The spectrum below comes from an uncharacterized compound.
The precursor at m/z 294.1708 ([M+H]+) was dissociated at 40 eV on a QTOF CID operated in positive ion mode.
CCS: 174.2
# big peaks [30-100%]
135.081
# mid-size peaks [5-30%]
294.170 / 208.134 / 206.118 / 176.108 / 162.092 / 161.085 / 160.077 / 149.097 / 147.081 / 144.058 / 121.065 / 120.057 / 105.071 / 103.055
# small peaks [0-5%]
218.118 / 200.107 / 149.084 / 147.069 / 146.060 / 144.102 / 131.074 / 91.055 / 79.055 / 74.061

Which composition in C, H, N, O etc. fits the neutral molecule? C16H23NO4
Detected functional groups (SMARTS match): alcohol, methoxy, tertiary amine, benzene ring, morpholine
Enter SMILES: c1cc(OC)cc(C2CN(CC3(CO)COC3)CCO2)c1
Identify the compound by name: (3-{[2-(3-methoxyphenyl)morpholin-4-yl]methyl}oxetan-3-yl)methanol
